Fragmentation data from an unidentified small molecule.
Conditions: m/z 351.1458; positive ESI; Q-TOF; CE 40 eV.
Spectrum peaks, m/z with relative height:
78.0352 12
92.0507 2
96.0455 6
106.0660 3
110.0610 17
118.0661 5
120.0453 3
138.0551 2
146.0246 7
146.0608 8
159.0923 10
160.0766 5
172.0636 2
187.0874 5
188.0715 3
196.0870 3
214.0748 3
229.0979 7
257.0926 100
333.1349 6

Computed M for [M+H]+: 351.1458 - 1.0073 = 350.1385
Within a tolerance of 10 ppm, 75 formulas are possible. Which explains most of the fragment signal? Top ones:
C12H18N10OS -0.2 ppm, 100%
C16H19FN4O4 -1.5 ppm, 100%
C19H18N4O3 +1.8 ppm, 100%
Coverage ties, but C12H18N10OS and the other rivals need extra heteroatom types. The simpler C19H18N4O3 is right (+1.8 ppm; RDBE 13).
Main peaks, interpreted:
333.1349 C19H17N4O2+, loss of water (H2O)
257.0926 C14H13N2O3+, loss of C5H6N2
229.0979 C13H13N2O2+, loss of C6H6N2O
187.0874 C11H11N2O+, loss of C8H8N2O2
146.0608 C9H8NO+, loss of C10H11N3O2
146.0246 C8H4NO2+, loss of C11H15N3O
110.0610 C6H8NO+, loss of C13H11N3O2
96.0455 C5H6NO+, loss of C14H13N3O2
78.0352 C5H4N+, loss of C14H15N3O3
Pieces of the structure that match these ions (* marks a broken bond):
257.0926 *C(=O)c1cccc(NC(=O)Cc2c(C)noc2C)c1
229.0979 *c1cccc(NC(=O)Cc2c(C)noc2C)c1
146.0246 *C(=O)Nc1cccc(C(*)=O)c1
110.0610 *Cc1c(C)noc1C
Everything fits Cc1noc(C)c1CC(=O)Nc1cccc(C(=O)Nc2ccccn2)c1, a C19H18N4O3 molecule.
